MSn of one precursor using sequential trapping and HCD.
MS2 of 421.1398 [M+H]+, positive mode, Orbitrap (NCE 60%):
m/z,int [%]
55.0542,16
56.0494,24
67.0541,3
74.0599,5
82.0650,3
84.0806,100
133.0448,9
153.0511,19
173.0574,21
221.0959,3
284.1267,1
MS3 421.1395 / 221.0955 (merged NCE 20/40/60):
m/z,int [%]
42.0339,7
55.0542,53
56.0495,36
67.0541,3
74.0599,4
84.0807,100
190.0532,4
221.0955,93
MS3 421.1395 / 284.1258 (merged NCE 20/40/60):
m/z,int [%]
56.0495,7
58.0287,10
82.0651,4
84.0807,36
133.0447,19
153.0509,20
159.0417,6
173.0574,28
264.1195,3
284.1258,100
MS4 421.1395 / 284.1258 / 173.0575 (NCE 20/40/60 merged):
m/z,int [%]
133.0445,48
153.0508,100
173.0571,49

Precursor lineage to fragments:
C18H24F3N2O4S+, minus C10H7F3O gives C8H17N2O3S+
C18H24F3N2O4S+, minus C3H7NO3S gives C15H17F3NO+, minus C6H9NO gives C9H8F3+
1. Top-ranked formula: C18H23F3N2O4S
2. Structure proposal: CNC(=O)CS(=O)(=O)C1CCN(C(=O)CCc2ccc(C(F)(F)F)cc2)CC1
